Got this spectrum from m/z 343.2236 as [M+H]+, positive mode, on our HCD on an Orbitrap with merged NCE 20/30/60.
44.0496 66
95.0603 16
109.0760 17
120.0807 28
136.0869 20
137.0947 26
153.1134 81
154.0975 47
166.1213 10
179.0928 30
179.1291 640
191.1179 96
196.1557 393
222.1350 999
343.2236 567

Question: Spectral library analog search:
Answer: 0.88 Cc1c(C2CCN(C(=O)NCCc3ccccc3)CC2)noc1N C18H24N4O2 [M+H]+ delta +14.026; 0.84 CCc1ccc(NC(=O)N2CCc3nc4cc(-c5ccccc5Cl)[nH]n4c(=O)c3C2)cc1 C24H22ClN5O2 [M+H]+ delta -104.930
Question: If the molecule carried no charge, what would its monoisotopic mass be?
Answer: 342.2168
Question: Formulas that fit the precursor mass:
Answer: C18H34N2S2 (-0.1 ppm), C14H31FN2O6 (-0.9 ppm), C18H26N6O (-1.4 ppm), C15H32F2N2O2S (+3.1 ppm), C15H27FN6O2 (-4.8 ppm); 13 CHNOPSFCl formulas within 5 ppm
Question: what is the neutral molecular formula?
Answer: C18H26N6O
Question: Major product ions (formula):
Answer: 222.1350 C10H16N5O+; 196.1557 C9H18N5+; 191.1179 C11H15N2O+; 179.1291 C9H15N4+; 179.0928 C8H11N4O+; 153.1134 C7H13N4+; 44.0496 C2H6N+
Question: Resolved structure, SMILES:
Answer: Cc1cc(N(C)C)nc(NCCNC(=O)Nc2ccc(C)c(C)c2)n1
